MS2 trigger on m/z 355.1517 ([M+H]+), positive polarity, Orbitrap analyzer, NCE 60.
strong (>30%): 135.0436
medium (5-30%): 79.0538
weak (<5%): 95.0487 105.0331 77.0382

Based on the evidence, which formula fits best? C17H18N6O3
Identify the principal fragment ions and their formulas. 135.0436 C8H7O2+, 95.0487 C6H7O+, 79.0538 C6H7+
What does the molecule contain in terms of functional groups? methoxy; benzene ring; pyrimidine
Enter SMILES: COCCNc1nc(NCc2ccc3c(c2)OCO3)nc2nccnc12
